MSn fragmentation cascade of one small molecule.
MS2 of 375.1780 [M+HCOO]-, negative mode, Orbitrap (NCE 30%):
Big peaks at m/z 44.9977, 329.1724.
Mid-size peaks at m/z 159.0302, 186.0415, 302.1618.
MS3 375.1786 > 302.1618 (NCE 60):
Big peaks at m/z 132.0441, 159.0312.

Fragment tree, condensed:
C17H23N6O4- -(C2H3NO2)-> C15H20N5O2-
1. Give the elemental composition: C16H22N6O2
2. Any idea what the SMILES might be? COCC1(C)CCN(C(=O)Nc2cnn(-c3ncccn3)c2)CC1
